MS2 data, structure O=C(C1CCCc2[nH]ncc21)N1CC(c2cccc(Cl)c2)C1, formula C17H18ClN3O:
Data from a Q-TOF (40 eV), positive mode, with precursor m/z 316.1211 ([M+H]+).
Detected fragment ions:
mz  INTENSITY %  assignment
94.066  9  C6H8N+
121.076  100  C7H9N2+
125.016  10  C7H6Cl+
151.031  3  C9H8Cl+
CCS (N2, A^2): 179.9
